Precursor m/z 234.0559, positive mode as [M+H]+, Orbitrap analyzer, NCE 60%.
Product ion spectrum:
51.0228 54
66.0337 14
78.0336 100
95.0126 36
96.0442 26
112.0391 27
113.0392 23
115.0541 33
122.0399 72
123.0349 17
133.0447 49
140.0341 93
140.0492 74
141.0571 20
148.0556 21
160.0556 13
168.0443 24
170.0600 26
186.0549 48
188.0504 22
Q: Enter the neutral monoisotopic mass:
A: 233.0488
Q: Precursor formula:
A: C12H9FNO3+
Q: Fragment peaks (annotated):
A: 140.0492 C10H6N+; 140.0341 C6H6NO3+; 78.0336 C5H4N+
Q: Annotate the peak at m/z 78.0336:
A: C5H4N+
Q: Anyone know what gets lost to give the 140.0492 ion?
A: C2H3FO3
Q: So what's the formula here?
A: C12H8FNO3
Q: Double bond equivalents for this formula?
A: 9
Q: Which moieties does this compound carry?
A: carboxylic acid, benzene ring, pyridine, aryl fluoride
Q: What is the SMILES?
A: O=C(O)c1ccc(=O)n(-c2ccccc2F)c1
